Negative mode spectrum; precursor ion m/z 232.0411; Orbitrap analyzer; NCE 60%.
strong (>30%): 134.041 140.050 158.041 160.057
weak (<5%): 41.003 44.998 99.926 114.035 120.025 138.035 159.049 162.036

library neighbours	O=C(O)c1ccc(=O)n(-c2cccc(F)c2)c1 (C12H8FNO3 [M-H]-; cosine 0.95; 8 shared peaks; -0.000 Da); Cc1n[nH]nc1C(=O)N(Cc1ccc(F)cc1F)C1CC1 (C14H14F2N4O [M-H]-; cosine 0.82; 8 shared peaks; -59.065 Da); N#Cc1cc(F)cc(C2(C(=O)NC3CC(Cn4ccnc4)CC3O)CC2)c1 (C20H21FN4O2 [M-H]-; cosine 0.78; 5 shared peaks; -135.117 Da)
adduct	[M-H]-
formula	C12H8FNO3
smiles	O=C(O)c1ccc(=O)n(-c2ccc(F)cc2)c1
